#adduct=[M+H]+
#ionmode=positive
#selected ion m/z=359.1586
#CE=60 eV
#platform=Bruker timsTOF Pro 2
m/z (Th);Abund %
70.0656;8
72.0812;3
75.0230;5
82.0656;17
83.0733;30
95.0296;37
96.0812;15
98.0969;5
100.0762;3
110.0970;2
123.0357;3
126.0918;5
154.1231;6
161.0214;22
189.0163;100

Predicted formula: C17H21F3N2O3. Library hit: N-[1-(oxolan-3-yl)piperidin-4-yl]-4-(trifluoromethoxy)benzamide. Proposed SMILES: O=C(NC1CCN(C2CCOC2)CC1)c1ccc(OC(F)(F)F)cc1.
